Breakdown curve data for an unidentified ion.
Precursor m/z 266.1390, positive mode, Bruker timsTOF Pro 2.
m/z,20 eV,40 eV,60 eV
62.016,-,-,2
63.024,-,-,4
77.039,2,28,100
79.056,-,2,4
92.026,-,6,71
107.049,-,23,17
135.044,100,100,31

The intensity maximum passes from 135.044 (C8H7O2+) at low energy to 77.039 (C6H5+) at high energy.
1. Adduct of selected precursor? [M+H]+
2. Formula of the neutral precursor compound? C14H19NO4
3. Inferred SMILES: COc1ccc(C(=O)NC(C(=O)O)C(C)(C)C)cc1
